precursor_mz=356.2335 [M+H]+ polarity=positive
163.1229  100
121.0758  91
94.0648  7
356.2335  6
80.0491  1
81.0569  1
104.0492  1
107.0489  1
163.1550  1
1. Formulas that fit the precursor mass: C21H29N3O2 (+0.7 ppm), C11H27F2N9O2 (+1.8 ppm), C11H30FN9OS (-4.5 ppm); 15 CHNOPSFCl formulas within 5 ppm
2. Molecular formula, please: C21H29N3O2
3. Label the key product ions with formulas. 163.1229 C10H15N2+, 121.0758 C7H9N2+, 94.0648 C6H8N+
4. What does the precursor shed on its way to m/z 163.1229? C11H15NO2
5. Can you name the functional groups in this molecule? amide, benzene ring, pyrazole
6. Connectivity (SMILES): C1Cc2cn(C(C)C)nc2C(NC(=O)Cc2cccc(OC(C)C)c2)C1
7. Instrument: Orbitrap ID-X
8. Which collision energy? NCE 20/30/60 merged
